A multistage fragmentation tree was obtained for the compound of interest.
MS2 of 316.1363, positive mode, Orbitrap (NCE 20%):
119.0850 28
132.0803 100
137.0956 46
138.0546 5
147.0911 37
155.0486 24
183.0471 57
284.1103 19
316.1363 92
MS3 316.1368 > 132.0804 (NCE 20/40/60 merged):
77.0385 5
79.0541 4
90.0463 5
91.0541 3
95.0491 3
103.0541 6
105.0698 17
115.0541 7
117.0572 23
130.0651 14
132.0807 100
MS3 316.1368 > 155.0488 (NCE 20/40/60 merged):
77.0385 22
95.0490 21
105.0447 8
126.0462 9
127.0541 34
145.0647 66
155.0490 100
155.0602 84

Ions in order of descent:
C18H22NO2S+ -(C9H12O2S)-> C9H10N+
Q: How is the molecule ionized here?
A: [M+H]+
Q: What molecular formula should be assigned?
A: C18H21NO2S
Q: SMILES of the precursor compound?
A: c1(S(=O)(=O)N2CCc3ccccc3C2)ccc(C)c(C)c1C
